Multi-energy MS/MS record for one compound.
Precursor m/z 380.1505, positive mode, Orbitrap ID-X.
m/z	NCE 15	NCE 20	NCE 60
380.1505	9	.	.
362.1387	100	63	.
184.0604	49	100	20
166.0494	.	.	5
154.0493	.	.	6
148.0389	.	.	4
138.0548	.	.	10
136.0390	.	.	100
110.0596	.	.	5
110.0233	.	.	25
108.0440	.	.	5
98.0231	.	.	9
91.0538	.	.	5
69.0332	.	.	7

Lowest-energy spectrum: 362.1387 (C22H20NO4+) on top. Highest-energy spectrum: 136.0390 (C7H6NO2+) on top.
{"adduct": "[M+H]+", "formula": "C22H21NO5", "smiles": "O=C1C2C3c4ccccc4C(c4ccccc43)C2C(=O)N1C(CO)(CO)CO", "name": "13-[2-hydroxy-1,1-bis(hydroxymethyl)ethyl]-9,10-dihydro-9,10-[3,4]pyrrolidinoanthracene-12,14-dione"}
